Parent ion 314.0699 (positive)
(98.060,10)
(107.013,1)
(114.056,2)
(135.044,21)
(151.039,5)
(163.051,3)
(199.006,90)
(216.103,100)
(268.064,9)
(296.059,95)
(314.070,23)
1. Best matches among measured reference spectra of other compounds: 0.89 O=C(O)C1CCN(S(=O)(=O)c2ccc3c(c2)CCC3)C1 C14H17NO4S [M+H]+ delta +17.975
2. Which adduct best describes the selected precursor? [M+H]+
3. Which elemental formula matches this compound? C13H15NO6S
4. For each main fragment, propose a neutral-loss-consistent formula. 296.059 C13H14NO5S+; 268.064 C12H14NO4S+; 199.006 C8H7O4S+; 135.044 C8H7O2+; 98.060 C5H8NO+
5. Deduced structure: C1CN(S(=O)(=O)c2ccc3c(c2)OCCO3)CC1C(=O)O
6. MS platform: Bruker timsTOF Pro 2
7. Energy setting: 20 eV
8. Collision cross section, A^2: 164.4
